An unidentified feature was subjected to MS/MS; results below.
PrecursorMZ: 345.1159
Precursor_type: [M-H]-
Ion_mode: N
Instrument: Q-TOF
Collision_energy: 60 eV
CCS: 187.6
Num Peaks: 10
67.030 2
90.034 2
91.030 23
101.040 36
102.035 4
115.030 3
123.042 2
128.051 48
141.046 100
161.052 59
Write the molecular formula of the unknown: C20H15FN4O. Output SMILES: O=C(NCc1ccc(-n2ccnc2)c(F)c1)c1cncc2ccccc12.
